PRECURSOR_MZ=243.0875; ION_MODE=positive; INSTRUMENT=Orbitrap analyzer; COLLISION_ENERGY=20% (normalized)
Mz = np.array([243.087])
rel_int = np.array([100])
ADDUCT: [M+H]+
NEUTRAL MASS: 242.0804
FORMULA: C12H10N4O2
PRECURSOR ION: C12H11N4O2+
